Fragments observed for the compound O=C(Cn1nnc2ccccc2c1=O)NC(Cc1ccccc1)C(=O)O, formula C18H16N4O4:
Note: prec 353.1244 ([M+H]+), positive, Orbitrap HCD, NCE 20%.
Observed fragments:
120.0443 <382> | 121.0283 <535> | 132.0443 <354> | 132.0807 <999> | 150.0548 <234> | 177.0658 <291> | 251.1176 <224> | 279.1126 <265>
